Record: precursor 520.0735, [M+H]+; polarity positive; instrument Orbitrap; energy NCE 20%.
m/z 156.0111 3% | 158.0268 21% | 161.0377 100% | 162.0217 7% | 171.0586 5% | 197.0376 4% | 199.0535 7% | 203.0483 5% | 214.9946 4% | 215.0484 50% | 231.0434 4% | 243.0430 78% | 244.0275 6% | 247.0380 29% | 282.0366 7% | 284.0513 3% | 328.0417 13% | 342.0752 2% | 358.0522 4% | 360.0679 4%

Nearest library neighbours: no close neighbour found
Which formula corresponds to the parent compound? C16H21N7O7S3
Moieties: carboxylic acid, amide, lactam, methoxy, primary amine, thioether
Molecular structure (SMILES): COC1(NC(=O)CSCC(N)C(=O)O)C(=O)N2C(C(=O)O)=C(CSc3nnnn3C)CSC21
Give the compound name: Cefminox
